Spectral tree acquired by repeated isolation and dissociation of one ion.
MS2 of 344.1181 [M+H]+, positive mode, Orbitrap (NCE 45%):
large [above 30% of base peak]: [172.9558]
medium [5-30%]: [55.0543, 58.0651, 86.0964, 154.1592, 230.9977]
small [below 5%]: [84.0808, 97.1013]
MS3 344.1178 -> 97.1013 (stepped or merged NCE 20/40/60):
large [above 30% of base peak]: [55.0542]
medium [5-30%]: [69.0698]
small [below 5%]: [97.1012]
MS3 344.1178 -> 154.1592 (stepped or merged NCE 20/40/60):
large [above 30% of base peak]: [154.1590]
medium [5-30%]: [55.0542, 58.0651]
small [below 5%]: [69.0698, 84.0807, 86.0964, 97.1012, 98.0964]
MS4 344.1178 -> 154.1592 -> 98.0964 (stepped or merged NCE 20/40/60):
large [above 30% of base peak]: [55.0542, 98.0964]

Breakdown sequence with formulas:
C17H24Cl2NO2+ -(C10H11Cl2NO2)-> C7H13+
C17H24Cl2NO2+ -(C7H4Cl2O2)-> C10H20N+ -(C4H8)-> C6H12N+
Q: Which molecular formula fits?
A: C17H23Cl2NO2
Q: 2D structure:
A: CC(CN1C(C)CCCC1C)OC(=O)c1ccc(Cl)cc1Cl
